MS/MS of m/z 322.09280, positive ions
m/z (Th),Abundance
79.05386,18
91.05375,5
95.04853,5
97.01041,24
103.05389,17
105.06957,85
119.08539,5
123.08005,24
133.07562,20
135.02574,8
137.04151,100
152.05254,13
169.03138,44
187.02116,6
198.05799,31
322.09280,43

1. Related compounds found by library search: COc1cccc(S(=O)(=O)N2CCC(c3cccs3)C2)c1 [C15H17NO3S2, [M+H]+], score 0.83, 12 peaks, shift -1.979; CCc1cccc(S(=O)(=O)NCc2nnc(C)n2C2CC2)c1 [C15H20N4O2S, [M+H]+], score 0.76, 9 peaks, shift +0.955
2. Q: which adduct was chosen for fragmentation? [M+H]+
3. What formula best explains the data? C16H19NO2S2
4. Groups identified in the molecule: sulfonamide; benzene ring; pyrrolidine; thiophene
5. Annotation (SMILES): Cc1ccc(C)c(S(=O)(=O)N2CCC(c3cccs3)C2)c1
6. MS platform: Orbitrap ID-X
7. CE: NCE 20/30/60 merged
